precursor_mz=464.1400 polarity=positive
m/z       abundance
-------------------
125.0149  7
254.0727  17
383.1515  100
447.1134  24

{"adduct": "[M+NH4]+", "neutral_mass": "446.1067", "candidate_formulas": "C19H25F2N2O2PS2 (-0.3 ppm), C22H23ClN2O4S (-1.2 ppm), C21H12F2N8O2 (+2.3 ppm), C19H18N4O9 (-2.7 ppm), C12H24F2O15 (-4.8 ppm); 164 CHNOPSFCl formulas within 5 ppm", "formula": "C22H23ClN2O4S", "neutral_losses": "H3N (ammonia from the adduct) to 447.1134", "diagnostic_ions": "125.0149 = chlorobenzyl", "groups": "amide; sulfone; benzene ring; indole; aryl chloride", "smiles": "O=C(Cn1cc(S(=O)(=O)Cc2ccccc2Cl)c2ccccc21)NCC1CCCO1", "instrument": "Orbitrap ID-X", "collision_energy": "NCE 20"}
